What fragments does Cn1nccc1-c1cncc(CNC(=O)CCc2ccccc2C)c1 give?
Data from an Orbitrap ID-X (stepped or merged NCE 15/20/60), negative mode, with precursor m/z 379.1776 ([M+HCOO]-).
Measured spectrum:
| m/z | rel. int. | ion |
|---|---|---|
| 44.9977 | 100 |  |
| 145.0652 | 4 | C10H9O- |
| 158.0716 | 13 |  |
| 333.1725 | 50 | C20H21N4O- |
